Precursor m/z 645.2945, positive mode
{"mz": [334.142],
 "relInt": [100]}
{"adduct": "[2M+Na]+", "formula": "C19H21NO3", "precursor_ion": "C38H42N2NaO6+", "fragments": "334.142 C19H21NNaO3+", "instrument": "Bruker timsTOF Pro 2", "collision_energy": "60 eV", "ccs": "234.2"}
